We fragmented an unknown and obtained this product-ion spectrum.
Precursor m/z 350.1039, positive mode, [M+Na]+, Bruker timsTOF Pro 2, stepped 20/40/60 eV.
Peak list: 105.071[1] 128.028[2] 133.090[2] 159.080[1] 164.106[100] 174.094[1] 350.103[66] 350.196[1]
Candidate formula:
C15H21NO5S
Structure, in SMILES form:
S(=O)(=O)(c1c(O)cccc1OC)N1CCCC1C1CCCO1
